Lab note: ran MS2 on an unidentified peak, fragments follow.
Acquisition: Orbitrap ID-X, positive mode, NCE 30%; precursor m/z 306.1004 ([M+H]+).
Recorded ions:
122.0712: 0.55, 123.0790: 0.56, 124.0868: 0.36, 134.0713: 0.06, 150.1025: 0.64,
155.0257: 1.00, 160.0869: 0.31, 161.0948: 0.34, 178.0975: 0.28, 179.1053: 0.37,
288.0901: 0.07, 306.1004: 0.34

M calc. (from [M+H]+): 306.1004 - 1.0073 = 305.0931 Da
formula_candidates=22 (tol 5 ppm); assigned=C15H16ClN3O2; error=+0.1 ppm; rdbe=9
Interpreting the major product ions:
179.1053 C9H13N3O+, loss of C6H4ClO
178.0975 C9H12N3O+, loss of C6H5ClO
161.0948 C9H11N3+, loss of C6H6ClO2
160.0869 C9H10N3+, loss of C6H7ClO2
155.0257 C8H8ClO+, loss of C7H9N3O
150.1025 C8H12N3+, loss of C7H5ClO2
124.0868 C6H10N3+, loss of C9H7ClO2
123.0790 C6H9N3+, loss of C9H8ClO2
122.0712 C6H8N3+, loss of C9H9ClO2
Fragment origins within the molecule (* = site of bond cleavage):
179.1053 *C(C)C(=O)NCc1cc(C)ncn1
178.0975 *C(C)C(=O)NCc1cc(C)ncn1
155.0257 *C(C)Oc1cccc(Cl)c1
124.0868 *NCc1cc(C)ncn1
Match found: C15H16ClN3O2 / Cc1cc(CNC(=O)C(C)Oc2cccc(Cl)c2)ncn1
